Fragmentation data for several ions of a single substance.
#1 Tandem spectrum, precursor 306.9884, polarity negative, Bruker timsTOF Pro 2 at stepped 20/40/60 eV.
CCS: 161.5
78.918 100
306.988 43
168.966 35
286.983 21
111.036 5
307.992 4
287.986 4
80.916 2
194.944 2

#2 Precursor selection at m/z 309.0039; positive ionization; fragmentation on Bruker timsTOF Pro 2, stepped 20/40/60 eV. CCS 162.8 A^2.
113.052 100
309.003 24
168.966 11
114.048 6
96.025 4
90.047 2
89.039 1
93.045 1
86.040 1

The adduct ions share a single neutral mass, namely 307.9957 from 306.9884 as [M-H]-, 307.9966 from 309.0039 as [M+H]+.
{"formula": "C13H10BrFN2O", "fragments": "from the [M+H]+ precursor, 113.052 C5H6FN2+, 96.025 C5H3FN+", "smiles": "O=C(Cc1cccc(Br)c1)Nc1ccncc1F"}
